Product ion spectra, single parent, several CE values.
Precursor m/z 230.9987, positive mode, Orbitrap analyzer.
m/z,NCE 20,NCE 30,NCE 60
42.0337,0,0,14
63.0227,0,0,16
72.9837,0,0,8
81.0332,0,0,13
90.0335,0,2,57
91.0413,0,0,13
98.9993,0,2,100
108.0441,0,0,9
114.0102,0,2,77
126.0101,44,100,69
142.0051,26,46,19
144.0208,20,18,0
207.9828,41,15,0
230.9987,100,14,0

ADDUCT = [M+H]+
FRAGMENTS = 126.0101 C6H5ClN+, 91.0413 C6H5N+, 90.0335 C6H4N+, 42.0337 C2H4N+
FORMULA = C8H7ClN2O2S
NAME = diazoxide
SMILES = CC1=NS(=O)(=O)c2cc(Cl)ccc2N1
